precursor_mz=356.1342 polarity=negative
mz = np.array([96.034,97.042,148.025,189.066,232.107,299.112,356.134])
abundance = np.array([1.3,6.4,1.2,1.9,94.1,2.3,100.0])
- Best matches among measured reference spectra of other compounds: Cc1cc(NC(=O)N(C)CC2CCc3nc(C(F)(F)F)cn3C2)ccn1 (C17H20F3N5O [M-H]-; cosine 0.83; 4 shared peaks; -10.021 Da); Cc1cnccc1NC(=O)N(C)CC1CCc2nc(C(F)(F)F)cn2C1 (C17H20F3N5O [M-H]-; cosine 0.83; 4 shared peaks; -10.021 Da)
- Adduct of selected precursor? [M-H]-
- Formulas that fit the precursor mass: C15H18F3N5O2 (+0.6 ppm), C13H23N7OS2 (+2.6 ppm), C9H20F5N5O4 (-5.8 ppm), C15H30Cl2NO2P (+6.6 ppm), C12H22F3N5O2S (-8.8 ppm); 64 CHNOPSFCl formulas within 10 ppm
- Neutral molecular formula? C15H18F3N5O2
- Major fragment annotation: 232.107 C10H13F3N3-
- what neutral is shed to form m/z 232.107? C5H4N2O2
- Identify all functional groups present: urea; imidazole; trifluoromethyl
- Resolved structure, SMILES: Cc1conc1NC(=O)N(C)CC1CCc2nc(C(F)(F)F)cn2C1
- MS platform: Bruker timsTOF Pro 2
- Which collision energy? 20 eV
- Collision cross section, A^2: 184.3
